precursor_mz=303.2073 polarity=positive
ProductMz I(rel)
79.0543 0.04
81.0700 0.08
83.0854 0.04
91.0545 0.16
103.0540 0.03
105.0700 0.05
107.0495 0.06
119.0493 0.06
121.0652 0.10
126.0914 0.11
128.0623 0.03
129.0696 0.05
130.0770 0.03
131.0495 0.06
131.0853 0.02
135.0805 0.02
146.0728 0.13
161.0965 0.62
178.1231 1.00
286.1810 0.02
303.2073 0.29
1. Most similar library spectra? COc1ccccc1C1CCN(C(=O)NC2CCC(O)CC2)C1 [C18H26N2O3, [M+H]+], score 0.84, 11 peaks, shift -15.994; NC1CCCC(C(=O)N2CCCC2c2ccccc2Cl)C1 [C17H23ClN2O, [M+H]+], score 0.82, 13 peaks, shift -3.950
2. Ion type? [M+H]+
3. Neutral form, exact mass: 302.1994
4. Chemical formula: C18H26N2O2
5. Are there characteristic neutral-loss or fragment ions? 91.0545 = benzyl/tropylium
6. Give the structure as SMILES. COc1ccccc1C1CCCN1C(=O)C1CCCC(N)C1
7. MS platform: Bruker timsTOF Pro 2
8. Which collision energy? stepped 20/40/60 eV
9. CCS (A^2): 173.5
